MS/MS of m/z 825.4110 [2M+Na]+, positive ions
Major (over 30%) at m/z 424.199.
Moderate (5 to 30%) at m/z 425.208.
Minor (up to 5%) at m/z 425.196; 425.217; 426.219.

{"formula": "C25H27N3O2", "fragments": "424.199 C25H27N3NaO2+", "instrument": "Bruker timsTOF Pro 2", "collision_energy": "20 eV", "ccs": "280.8"}
